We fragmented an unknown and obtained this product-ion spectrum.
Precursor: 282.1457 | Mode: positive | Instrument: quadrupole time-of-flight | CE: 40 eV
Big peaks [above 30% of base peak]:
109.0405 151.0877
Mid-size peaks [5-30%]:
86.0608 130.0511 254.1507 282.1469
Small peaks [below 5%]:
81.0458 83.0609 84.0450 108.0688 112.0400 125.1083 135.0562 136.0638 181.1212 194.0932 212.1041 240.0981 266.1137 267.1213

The [M+H]+ assignment implies a neutral mass of 282.1457 - 1.0073 = 281.1384 Da.
How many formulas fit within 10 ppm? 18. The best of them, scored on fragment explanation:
C13H19N3O4 +3.1 ppm, 96%
C11H16FN7O -5.7 ppm, 84%
C13H20ClN5 -8.2 ppm, 78%
Under C13H19N3O4, m/z 112.0400 reads as C5H6NO2+; under C11H16FN7O it has no valid formula.
On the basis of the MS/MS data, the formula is C13H19N3O4 (+3.1 ppm; 6 rings and double bonds).
Assign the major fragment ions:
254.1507 C12H20N3O3+, loss of carbon monoxide (CO)
240.0981 C10H14N3O4+, loss of propene (C3H6)
151.0877 C8H11N2O+, loss of C5H9NO3
130.0511 C5H8NO3+, loss of C8H12N2O
125.1083 C7H13N2+, loss of C6H7NO4
109.0405 C5H5N2O+, loss of C8H15NO3
86.0608 C4H8NO+, loss of C9H12N2O3
Taken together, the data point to CC(C)c1cc(C(=O)N2CCOC(C(=O)O)C2)n(C)n1 (C13H19N3O4).
